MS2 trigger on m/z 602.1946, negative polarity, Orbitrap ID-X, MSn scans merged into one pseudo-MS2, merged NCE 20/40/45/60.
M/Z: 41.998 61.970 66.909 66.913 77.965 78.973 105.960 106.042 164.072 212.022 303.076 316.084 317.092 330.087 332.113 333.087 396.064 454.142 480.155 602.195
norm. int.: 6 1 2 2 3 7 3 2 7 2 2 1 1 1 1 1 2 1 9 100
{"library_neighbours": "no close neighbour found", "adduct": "[M-H]-", "formula": "C32H33N3O7S", "smiles": "CCOc1c2c(c(OCC)c3ncccc13)CN(c1ccc(CS(=O)(=O)NC(=O)Cc3ccccc3OC)cc1C)C2=O"}
